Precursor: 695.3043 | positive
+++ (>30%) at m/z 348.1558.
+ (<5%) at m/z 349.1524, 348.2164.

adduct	[2M+H]+
neutral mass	347.1481
formula	C17H21N3O5
rdbe	9
instrument	Bruker timsTOF Pro 2
collision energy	20 eV
ccs	263.4
